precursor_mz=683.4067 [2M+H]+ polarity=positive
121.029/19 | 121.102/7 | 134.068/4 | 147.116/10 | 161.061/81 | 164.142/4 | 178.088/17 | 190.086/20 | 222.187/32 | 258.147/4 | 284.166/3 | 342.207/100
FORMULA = C21H27NO3
PRECURSOR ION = C42H55N2O6+
FRAGMENTS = 342.207 C21H28NO3+; 190.086 C11H12NO2+; 178.088 C10H12NO2+; 161.061 C10H9O2+; 121.029 C7H5O2+
SMILES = O=C(c1ccccc1OC1CC1)N1CC2(CCC2)C1C1CCOCC1
INSTRUMENT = Bruker timsTOF Pro 2
COLLISION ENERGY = 40 eV
CCS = 254.9
